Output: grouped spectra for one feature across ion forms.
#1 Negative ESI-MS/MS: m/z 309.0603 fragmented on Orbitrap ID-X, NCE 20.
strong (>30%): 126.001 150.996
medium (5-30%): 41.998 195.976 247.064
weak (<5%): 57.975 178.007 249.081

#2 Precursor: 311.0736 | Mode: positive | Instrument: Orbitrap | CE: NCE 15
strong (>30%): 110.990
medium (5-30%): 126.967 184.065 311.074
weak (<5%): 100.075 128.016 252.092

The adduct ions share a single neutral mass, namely 310.0676 from 309.0603 as [M-H]-, 310.0663 from 311.0736 as [M+H]+.
formula	C11H14N6OS2
fragments	from the [M-H]- precursor, 57.975 CNS-; 41.998 CNO-
smiles	CCCCn1nnc(NC(=S)NC(=O)c2cccs2)n1
